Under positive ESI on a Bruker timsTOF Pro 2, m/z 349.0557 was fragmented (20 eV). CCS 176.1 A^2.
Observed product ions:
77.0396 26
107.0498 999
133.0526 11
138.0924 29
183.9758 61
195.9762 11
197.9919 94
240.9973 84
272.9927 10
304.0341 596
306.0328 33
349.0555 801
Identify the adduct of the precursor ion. [M+H]+. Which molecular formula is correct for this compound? C16H17BrN2O2. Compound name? 2-(3-bromophenyl)-2-{[(3-hydroxyphenyl)methyl](methyl)amino}acetamide. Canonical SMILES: CN(Cc1cccc(O)c1)C(C(N)=O)c1cccc(Br)c1.
